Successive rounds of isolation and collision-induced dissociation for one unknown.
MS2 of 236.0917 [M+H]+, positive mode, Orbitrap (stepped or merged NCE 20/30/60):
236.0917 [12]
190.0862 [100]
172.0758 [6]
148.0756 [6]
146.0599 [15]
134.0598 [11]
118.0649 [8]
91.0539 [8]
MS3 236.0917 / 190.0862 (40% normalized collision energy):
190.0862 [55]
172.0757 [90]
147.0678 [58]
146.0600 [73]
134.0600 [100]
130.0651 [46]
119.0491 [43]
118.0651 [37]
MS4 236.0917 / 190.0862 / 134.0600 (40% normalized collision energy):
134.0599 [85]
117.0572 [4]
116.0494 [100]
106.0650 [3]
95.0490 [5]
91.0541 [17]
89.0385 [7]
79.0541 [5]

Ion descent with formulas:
C12H14NO4+, minus CH2O2 gives C11H12NO2+, minus C3H4O gives C8H8NO+
formula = C12H13NO4
smiles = CC(O)(CN1Cc2ccccc2C1=O)C(=O)O
